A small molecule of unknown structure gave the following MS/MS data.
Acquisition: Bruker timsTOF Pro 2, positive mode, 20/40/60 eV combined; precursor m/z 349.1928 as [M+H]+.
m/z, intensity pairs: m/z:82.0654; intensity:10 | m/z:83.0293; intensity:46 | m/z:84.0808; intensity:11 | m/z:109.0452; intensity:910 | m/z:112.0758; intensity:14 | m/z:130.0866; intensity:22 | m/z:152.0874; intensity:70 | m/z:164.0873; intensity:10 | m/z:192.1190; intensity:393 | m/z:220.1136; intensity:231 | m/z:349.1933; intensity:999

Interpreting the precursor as [M+H]+ gives M = 349.1928 - 1.0073, i.e. 348.1855 Da.
A 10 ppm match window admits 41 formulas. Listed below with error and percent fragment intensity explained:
C19H25FN2O3 +1.7 ppm, 100%
C12H22F2N8O2 +6.2 ppm, 100%
C14H28N4O4S +6.9 ppm, 100%
C15H21FN8O +9.4 ppm, 100%
Same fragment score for C19H25FN2O3 and C12H22F2N8O2; reported formula C19H25FN2O3 (error +1.7 ppm, RDBE 8).
Explained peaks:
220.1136 C13H15FNO+, loss of C6H11NO2
192.1190 C12H15FN+, loss of C7H11NO3
152.0874 C9H11FN+, loss of C10H15NO3
109.0452 C7H6F+, loss of C12H20N2O3; fluorobenzyl
Taken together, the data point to 1-{1-[(3-fluorophenyl)methyl]piperidine-3-carbonyl}piperidine-4-carboxylic acid (C19H25FN2O3; O=C(O)C1CCN(C(=O)C2CCCN(Cc3cccc(F)c3)C2)CC1).
